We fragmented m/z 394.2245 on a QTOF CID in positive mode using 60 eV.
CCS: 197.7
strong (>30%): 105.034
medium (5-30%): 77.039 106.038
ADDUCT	[M+H]+
CANDIDATE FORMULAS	C14H29ClFN9O (+1.2 ppm), C22H27N5O2 (+1.9 ppm), C14H31F4N5OS (-3.4 ppm); 45 CHNOPSFCl formulas within 10 ppm
FORMULA	C22H27N5O2
PRECURSOR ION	C22H28N5O2+
SMILES	n1(C2CC2)c(CNC(=O)C2CCCCN2C(=O)c2ccccc2)nnc1C1CC1
NAME	1-benzoyl-N-[(4,5-dicyclopropyl-4H-1,2,4-triazol-3-yl)methyl]piperidine-2-carboxamide
